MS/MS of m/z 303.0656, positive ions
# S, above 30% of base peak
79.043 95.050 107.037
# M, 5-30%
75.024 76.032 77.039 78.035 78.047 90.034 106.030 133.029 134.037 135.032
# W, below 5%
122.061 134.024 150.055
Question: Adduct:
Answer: [M+H]+
Question: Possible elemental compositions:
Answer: C11H14N2O6S (+3.5 ppm), C10H15N4O3PS (-6.4 ppm), C12H12F6S (+6.4 ppm), C16H14O4S (-9.8 ppm); 68 CHNOPSFCl formulas within 10 ppm
Question: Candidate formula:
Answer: C11H14N2O6S
Question: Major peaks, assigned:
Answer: 135.032 C7H5NO2+; 134.037 C8H6O2+; 107.037 C6H5NO+
Question: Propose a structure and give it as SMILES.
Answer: O=S(=O)(NCC(=O)OC)c1ccc(OC)c(C(N)=O)c1
Question: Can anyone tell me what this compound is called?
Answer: methyl 2-(3-carbamoyl-4-methoxybenzenesulfonamido)acetate
Question: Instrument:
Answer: Bruker timsTOF Pro 2
Question: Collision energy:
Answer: 60 eV
